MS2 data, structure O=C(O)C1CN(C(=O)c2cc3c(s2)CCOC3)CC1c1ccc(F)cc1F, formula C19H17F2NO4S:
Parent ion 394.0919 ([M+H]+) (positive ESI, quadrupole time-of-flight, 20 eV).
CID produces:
167.0163[1000] C8H7O2S+, 394.0922[893] C19H18F2NO4S+, 210.0732[70] C11H10F2NO+, 376.0825[50] C19H16F2NO3S+, 137.0060[24] C7H5OS+
CCS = 189.5
